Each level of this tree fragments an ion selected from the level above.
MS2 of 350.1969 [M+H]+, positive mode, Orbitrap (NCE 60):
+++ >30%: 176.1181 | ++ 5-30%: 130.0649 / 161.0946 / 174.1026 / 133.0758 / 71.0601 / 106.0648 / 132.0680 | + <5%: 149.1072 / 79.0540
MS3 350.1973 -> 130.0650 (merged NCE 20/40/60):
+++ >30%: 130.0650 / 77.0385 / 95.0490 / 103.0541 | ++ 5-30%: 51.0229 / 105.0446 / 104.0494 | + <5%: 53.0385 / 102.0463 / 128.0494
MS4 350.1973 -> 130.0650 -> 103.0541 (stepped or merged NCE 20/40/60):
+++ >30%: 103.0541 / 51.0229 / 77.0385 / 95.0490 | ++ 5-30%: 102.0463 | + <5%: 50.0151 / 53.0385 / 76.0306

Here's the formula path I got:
C20H24N5O+ -(C11H16N4O)-> C9H8N+ -(CHN)-> C8H7+
{"formula": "C20H23N5O", "smiles": "CN(C)c1ncc2c(n1)CCC(NC(=O)Cn1ccc3ccccc31)C2"}
